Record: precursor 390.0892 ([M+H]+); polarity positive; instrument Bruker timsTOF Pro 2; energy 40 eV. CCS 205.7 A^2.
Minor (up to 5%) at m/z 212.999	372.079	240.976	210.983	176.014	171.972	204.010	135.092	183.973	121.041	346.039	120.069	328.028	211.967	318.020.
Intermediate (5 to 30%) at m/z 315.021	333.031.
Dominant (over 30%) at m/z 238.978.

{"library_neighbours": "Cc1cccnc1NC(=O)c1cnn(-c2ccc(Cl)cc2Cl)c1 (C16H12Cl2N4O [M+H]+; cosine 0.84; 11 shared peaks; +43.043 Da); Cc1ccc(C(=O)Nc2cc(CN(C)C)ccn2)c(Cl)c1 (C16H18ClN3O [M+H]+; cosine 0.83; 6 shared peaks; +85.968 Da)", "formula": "C18H17Cl2N5O", "fragments": "372.079 C18H16Cl2N5+; 333.031 C15H11Cl2N4O+; 315.021 C15H9Cl2N4+; 238.978 C10H5Cl2N2O+; 212.999 C9H7Cl2N2+", "rdbe": "12", "smiles": "CN(C)Cc1ccnc(NC(=O)c2cnn(-c3ccc(Cl)cc3Cl)c2)c1"}
